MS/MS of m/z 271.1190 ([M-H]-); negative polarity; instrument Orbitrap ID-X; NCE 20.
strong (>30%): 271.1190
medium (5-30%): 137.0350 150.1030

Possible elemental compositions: C13H20O6 (+1.1 ppm), C14H16N4O2 (-3.9 ppm), C8H21ClN4O4 (+4.2 ppm); 12 CHNOPSFCl formulas within 5 ppm
Determine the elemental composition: C14H16N4O2
Fragmentation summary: 150.1030 C8H12N3-, 137.0350 C6H5N2O2-
So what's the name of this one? 3-[3-(1H-pyrazol-5-yl)piperidine-1-carbonyl]pyridin-2-ol
Resolved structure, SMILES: O=C(c1ccc[nH]c1=O)N1CCCC(c2ccn[nH]2)C1
